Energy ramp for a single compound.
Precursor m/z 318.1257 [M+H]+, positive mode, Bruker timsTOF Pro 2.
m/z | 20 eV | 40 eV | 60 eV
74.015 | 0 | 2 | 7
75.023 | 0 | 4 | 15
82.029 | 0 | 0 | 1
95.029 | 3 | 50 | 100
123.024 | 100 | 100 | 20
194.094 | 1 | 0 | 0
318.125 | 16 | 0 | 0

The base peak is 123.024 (C7H4FO+) when the collision energy is low and 95.029 (C6H4F+) when it is high.
Based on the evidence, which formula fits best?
C16H16FN3O3
Output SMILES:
Cc1cc(C(=O)N2CCN(C(=O)c3cccc(F)c3)CC2)on1
What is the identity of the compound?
1-(3-fluorobenzoyl)-4-(3-methyl-1,2-oxazole-5-carbonyl)piperazine
